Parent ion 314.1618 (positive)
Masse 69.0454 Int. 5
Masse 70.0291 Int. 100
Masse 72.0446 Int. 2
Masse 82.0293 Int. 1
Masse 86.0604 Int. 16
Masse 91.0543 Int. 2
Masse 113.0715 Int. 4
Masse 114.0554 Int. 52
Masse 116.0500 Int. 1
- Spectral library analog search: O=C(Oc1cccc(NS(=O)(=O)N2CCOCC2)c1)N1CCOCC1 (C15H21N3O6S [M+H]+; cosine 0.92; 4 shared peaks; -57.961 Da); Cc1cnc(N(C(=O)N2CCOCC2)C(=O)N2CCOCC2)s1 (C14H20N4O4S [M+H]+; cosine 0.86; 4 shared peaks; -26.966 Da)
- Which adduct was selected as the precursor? [M+H]+
- So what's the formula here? C16H19N5O2
- Fragment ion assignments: 114.0554 C5H8NO2+, 113.0715 C5H9N2O+, 86.0604 C4H8NO+, 70.0291 C3H4NO+, 69.0454 C3H5N2+
- What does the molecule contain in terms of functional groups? urea; benzene ring; morpholine
- Give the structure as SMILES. O=C(N1CCOCC1)N1CC(n2cc(-c3ccccc3)nn2)C1
- Which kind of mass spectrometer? Bruker timsTOF Pro 2
- Which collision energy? 60 eV
- CCS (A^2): 178.8
